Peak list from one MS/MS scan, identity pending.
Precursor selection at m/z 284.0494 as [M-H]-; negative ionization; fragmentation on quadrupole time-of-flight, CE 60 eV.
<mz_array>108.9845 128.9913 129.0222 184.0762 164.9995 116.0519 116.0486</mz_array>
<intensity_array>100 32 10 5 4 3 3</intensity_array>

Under [M-H]-, neutral M equals 284.0494 + 1.0073 = 285.0567 Da.
Mass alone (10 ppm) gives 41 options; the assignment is C13H13ClFNO3, error -0.4 ppm, RDBE 7.
Reading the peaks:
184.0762 C12H10NO-, loss of CH2ClFO2
128.9913 C6H3ClF-, loss of C7H9NO3
108.9845 C6H2Cl-, loss of C7H10FNO3
Spectrum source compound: O=C(O)CN(CC1CC1)C(=O)c1ccc(Cl)c(F)c1, C13H13ClFNO3.
